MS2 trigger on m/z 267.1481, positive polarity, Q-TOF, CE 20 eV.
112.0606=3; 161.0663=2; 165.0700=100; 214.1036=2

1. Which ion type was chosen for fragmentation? [M+H]+
2. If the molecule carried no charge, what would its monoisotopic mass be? 266.1419
3. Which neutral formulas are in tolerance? C12H18F4N2 (+0.8 ppm), C7H16F2N8O (-2.6 ppm), C17H18N2O (-4.1 ppm); 10 CHNOPSFCl formulas within 10 ppm
4. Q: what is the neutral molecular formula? C17H18N2O
5. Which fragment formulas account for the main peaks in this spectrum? 165.0700 C13H9+
6. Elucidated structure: CCNC(=O)CNC1c2ccccc2-c2ccccc21
7. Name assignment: N-ethyl-2-[(9H-fluoren-9-yl)amino]acetamide
